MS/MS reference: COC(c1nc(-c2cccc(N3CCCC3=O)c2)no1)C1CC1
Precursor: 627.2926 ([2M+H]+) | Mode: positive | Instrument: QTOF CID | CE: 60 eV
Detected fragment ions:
80.0486	17
81.0344	60
85.0641	73	C5H9O+
113.0619	19
116.1068	12
159.0541	11	C9H7N2O+
160.0742	17	C10H10NO+
214.0982	62	C12H12N3O+
227.0814	8	C13H11N2O2+
228.0770	100	C12H10N3O2+
